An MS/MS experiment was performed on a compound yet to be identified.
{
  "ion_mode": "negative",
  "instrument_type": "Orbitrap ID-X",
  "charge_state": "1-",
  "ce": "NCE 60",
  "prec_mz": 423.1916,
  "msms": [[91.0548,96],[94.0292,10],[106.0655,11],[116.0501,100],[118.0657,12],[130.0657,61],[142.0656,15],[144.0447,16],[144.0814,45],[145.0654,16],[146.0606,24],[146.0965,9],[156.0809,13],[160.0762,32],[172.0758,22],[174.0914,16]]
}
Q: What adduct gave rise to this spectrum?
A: [M-H]-
Q: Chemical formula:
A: C24H28N2O5
Q: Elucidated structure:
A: C(Cc1ccccc1)C(NC1CCc2ccccc2N(CC(=O)O)C1=O)C(=O)OCC
Q: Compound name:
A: benazepril
